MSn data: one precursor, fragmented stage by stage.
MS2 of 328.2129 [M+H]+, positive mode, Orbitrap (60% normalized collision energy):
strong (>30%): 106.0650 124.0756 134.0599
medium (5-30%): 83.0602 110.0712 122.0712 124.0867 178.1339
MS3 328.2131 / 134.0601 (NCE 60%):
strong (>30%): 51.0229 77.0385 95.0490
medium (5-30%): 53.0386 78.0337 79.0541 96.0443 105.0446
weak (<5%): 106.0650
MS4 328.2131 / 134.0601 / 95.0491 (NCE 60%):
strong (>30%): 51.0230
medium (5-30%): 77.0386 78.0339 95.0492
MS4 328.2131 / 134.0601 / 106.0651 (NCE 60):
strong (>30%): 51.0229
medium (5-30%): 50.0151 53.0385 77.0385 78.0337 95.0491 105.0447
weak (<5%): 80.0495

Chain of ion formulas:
C18H26N5O+, minus C10H18N4 gives C8H8NO+, minus C2HN gives C6H7O+
C18H26N5O+, minus C10H18N4 gives C8H8NO+, minus CO gives C7H8N+
Suggest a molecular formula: C18H25N5O
Give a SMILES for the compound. CCc1cncc(C(=O)NC2CCCN(c3cc(C)nn3C)C2)c1
